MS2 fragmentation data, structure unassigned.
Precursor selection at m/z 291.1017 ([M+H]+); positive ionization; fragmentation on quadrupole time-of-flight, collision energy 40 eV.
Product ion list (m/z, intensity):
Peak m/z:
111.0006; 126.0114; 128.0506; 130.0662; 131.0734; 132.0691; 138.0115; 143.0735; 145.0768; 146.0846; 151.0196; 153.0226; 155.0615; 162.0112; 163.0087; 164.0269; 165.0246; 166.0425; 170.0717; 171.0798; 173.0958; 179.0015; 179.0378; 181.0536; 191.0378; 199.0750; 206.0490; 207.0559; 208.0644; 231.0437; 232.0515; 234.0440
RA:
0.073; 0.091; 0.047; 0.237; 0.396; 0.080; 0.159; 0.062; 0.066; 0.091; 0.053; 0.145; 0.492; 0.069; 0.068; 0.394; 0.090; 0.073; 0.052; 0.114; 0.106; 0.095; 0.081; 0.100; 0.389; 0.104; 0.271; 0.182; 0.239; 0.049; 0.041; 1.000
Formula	C14H15ClN4O
Groups	urea; benzene ring; pyrazole; aryl chloride
Smiles	C=CCNC(=O)Nc1nn(-c2ccc(Cl)cc2)cc1C
